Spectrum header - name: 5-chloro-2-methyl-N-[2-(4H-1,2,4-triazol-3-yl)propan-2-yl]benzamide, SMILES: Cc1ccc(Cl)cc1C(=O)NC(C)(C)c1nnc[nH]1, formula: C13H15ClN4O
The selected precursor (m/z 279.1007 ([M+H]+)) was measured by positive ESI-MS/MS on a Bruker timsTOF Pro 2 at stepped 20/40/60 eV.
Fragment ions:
<peak_mz>110.0716 153.0107 125.0157 89.0390 82.0405 170.0372 99.0000 279.1013 127.0312</peak_mz>
<intensity>100 54 47 11 10 8 6 2 2</intensity>
